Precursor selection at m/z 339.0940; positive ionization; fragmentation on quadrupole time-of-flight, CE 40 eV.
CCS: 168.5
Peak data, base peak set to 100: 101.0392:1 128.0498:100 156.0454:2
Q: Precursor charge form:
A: [M+H]+
Q: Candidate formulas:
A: C20H16FO2P (-1.4 ppm), C13H17ClF6O (-1.4 ppm), C16H13F3N2O3 (-3.3 ppm), C9H13F3N8OS (-5.3 ppm), C25H10N2 (+6.9 ppm); 100 CHNOPSFCl formulas within 10 ppm
Q: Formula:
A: C16H13F3N2O3
Q: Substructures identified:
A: carboxylic acid, amide, benzene ring, pyridine, pyrrolidine, trifluoromethyl
Q: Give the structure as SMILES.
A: O=C(O)C1CN(C(=O)c2ccc3ccccc3n2)CC1C(F)(F)F
Q: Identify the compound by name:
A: (3S,4S)-1-(quinoline-2-carbonyl)-4-(trifluoromethyl)pyrrolidine-3-carboxylic acid
